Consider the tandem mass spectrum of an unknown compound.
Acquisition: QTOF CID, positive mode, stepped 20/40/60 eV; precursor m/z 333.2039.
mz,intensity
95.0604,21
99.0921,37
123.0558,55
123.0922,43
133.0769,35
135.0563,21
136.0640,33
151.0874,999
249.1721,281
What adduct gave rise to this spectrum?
[M+H]+
So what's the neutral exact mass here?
332.1961
What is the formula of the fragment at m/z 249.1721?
C13H21N4O+
Identify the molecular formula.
C16H24N6O2
Count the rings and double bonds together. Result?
8
Groups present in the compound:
amide; tertiary amine; piperazine; pyrazole
Q: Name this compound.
1-methyl-2-(3-methyl-1,2,4-oxadiazol-5-yl)-4-[3-methyl-5-(propan-2-yl)-1H-pyrazole-4-carbonyl]piperazine
Compound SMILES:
Cc1noc(C2CN(C(=O)c3c(C)n[nH]c3C(C)C)CCN2C)n1
